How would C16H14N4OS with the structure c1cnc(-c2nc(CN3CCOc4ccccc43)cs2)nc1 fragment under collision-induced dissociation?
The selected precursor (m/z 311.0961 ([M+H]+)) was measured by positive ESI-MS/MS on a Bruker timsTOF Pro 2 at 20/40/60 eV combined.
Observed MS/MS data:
major (above 30% of base peak): 176.0281 / 311.0968. moderate (5-30%): 70.9956 / 106.0404 / 120.0449 / 135.0682. minor (below 5%): 148.0762 / 178.0408.
CCS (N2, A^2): 167.1
